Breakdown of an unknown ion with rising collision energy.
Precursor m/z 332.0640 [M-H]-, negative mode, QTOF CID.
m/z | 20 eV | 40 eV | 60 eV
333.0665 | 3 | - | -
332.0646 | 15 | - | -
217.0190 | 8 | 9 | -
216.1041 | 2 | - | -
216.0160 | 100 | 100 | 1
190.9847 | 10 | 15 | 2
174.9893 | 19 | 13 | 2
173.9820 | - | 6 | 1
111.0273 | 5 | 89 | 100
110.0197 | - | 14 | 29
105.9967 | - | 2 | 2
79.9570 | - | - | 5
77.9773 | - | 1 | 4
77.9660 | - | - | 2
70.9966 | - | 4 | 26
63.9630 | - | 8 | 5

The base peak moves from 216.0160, C8H10NO2S2-, at the lowest energy to 111.0273, C6H7S-, at the highest.
MS2 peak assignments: 216.0160 C8H10NO2S2-, 174.9893 C6H7O2S2-, 111.0273 C6H7S-, 110.0197 C6H6S-
Best-fit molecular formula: C13H19NO5S2
Elucidated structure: Cc1cc(C)c(S(=O)(=O)N2CC(C)(C)OCC2C(=O)O)s1
Which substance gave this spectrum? 4-[(3,5-dimethylthiophen-2-yl)sulfonyl]-6,6-dimethylmorpholine-3-carboxylic acid
